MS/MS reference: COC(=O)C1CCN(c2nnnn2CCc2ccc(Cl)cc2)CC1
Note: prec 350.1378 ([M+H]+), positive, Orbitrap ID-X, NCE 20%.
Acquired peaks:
350.1374:70 322.1317:10 318.1116:25 307.1208:16 290.1169:32 171.1130:8 169.0971:100 152.0262:5 144.1019:12 142.0862:13 139.0308:96 109.0760:6
